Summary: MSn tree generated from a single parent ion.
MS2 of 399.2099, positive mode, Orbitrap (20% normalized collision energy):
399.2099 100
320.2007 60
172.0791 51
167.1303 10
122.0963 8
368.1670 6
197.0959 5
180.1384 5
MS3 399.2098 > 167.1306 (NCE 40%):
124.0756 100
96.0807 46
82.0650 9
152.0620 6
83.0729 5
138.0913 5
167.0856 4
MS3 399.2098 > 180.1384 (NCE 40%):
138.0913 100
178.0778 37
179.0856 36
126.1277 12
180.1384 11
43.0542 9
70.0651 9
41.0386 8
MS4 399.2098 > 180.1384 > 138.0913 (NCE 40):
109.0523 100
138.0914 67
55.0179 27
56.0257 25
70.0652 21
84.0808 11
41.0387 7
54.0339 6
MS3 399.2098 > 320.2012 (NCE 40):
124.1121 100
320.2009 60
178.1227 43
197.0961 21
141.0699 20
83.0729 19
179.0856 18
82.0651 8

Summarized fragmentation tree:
C23H31N2O2S+ -(C13H14NOS)-> C10H17NO+
C23H31N2O2S+ -(C12H13NOS)-> C11H18NO+ -(C3H6)-> C8H12NO+
C23H31N2O2S+ -(CH5NOS)-> C22H26NO+
- The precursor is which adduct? [M+H]+
- Empirical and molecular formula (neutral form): C23H30N2O2S
- Canonical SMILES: CN=S1(=O)CCCC2(CCCN2C(=O)CCCc2ccc3ccccc3c2)C1
